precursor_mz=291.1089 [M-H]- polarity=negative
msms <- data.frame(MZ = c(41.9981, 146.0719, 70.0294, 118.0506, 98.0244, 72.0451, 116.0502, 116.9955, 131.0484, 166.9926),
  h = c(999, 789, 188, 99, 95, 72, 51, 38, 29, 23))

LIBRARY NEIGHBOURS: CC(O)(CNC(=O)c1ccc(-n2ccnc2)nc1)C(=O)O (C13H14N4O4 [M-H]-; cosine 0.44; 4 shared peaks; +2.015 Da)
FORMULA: C13H16N4O4
SMILES: Cc1cc2ncc(C(=O)NCC(C)(O)C(=O)O)c(C)n2n1
INSTRUMENT: Orbitrap ID-X
COLLISION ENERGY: 60% (normalized)
